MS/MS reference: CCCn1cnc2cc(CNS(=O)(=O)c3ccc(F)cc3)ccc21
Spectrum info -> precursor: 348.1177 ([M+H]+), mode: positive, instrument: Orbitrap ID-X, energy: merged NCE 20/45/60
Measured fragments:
118.0524 (10), 119.0602 (9), 131.0602 (30), 146.0711 (34), 147.0789 (8), 158.9908 (2), 160.0994 (15), 161.1071 (4), 173.1073 (12), 188.1181 (15), 189.1259 (5), 306.0705 (15), 348.1171 (100)
